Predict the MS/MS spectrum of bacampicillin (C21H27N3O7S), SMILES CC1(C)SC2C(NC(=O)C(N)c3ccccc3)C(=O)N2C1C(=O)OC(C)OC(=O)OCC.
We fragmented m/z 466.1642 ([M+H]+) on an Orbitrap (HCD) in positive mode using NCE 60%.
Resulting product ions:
114.0369|1.00 [C5H8NS+]; 106.0649|0.59 [C7H8N+]; 45.0333|0.17 [C2H5O+]; 87.0260|0.16 [C4H7S+]; 160.0426|0.11 [C6H10NO2S+]; 134.0600|0.10 [C8H8NO+]; 127.0322|0.10 [C5H7N2S+]; 79.0539|0.08 [C6H7+]
